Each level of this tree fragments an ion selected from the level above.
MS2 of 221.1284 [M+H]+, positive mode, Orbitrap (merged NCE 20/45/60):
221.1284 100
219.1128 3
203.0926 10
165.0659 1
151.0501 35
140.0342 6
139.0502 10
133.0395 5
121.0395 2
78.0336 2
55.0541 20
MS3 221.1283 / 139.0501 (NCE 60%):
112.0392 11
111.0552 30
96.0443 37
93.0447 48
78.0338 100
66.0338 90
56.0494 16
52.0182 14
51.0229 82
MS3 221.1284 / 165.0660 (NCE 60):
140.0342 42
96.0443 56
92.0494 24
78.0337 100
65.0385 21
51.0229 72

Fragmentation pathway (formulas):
C12H17N2O2+, minus C6H10 gives C6H7N2O2+
C12H17N2O2+, minus C4H8 gives C8H9N2O2+
{"formula": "C12H16N2O2", "smiles": "O=C(O)c1ccc(N2CCCCCC2)nc1"}
